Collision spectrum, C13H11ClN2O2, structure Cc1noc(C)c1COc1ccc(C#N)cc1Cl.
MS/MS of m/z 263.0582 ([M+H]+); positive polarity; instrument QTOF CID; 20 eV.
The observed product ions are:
# Abundant [> 30 %]
82.066	83.073	110.060	111.068	263.059
# Less abundant [5–30 %]
68.050	83.037	94.066	96.045
# Low abundance [≤ 5 %]
69.058	70.042	221.048
CCS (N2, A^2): 162.8
